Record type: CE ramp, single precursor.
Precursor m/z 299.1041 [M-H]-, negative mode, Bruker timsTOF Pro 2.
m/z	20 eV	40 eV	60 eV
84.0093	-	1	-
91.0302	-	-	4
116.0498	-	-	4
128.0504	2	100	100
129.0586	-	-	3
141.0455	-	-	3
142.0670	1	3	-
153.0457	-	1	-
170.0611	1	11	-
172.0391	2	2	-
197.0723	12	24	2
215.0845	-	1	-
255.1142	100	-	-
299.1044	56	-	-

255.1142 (C15H15N2O2-) rules the low-energy spectrum, and 128.0504 (C9H6N-) rules the high-energy one.
1. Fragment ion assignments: 255.1142 C15H15N2O2-, 197.0723 C12H9N2O-, 170.0611 C11H8NO-, 128.0504 C9H6N-
2. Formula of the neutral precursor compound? C16H16N2O4
3. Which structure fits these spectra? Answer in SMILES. C(=O)(c1ccc2ncccc2c1)N1CCOCC1CC(=O)O
